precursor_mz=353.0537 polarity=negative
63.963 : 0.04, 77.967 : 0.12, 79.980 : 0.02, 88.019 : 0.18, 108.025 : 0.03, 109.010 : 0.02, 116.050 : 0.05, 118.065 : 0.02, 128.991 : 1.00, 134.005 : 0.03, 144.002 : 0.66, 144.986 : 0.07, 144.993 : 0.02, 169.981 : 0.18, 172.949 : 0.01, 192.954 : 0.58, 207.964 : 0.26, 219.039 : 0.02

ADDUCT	[M-H]-
NEUTRAL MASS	354.0605
CANDIDATE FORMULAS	C16H16ClFN2O2S (+1.3 ppm), C9H10F4N8OS (-7.0 ppm), C8H13Cl2FN10O (-7.1 ppm), C9H16ClF4N4O2P (-7.3 ppm), C9H15FN6O4S2 (+8.3 ppm); 142 CHNOPSFCl formulas within 10 ppm
FORMULA	C16H16ClFN2O2S
FRAGMENTS	207.964 C6H4ClFNO2S-; 192.954 C6H3ClFO2S-; 128.991 C6H3ClF-
SMILES	c1(Cl)cc(F)cc(S(=O)(=O)NC2CNCC2c2ccccc2)c1
INSTRUMENT	Bruker timsTOF Pro 2
COLLISION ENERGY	60 eV
CCS	175.4
